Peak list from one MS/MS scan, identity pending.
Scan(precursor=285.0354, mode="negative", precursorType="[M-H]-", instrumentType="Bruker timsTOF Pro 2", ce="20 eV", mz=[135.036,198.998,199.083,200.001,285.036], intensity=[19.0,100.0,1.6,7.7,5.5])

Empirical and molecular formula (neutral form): C11H11FN2O4S. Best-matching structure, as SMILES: CC(CC(=O)O)NS(=O)(=O)c1cccc(F)c1C#N. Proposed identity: (3R)-3-(2-cyano-3-fluorobenzenesulfonamido)butanoic acid.
